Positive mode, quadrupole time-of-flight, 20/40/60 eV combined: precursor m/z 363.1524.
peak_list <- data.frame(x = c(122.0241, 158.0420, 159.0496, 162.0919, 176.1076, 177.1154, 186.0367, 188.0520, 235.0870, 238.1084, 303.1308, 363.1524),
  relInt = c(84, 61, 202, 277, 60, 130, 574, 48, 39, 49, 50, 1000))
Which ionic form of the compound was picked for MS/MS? [M+H]+
So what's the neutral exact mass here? 362.1442
Which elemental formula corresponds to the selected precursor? C19H21F2N2O3+
Identify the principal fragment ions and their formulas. 186.0367 C8H6F2NO2+; 162.0919 C10H12NO+; 159.0496 C7H7F2NO+; 158.0420 C7H6F2NO+; 122.0241 C6H4NO2+
Precursor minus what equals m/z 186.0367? C11H15NO
Molecular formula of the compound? C19H20F2N2O3
Degree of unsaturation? 10
Substructures: amide; methoxy; benzene ring; pyridine
SMILES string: COc1ccc(C)c2c1N(C(=O)c1ccc(OCC(F)F)nc1)CCC2
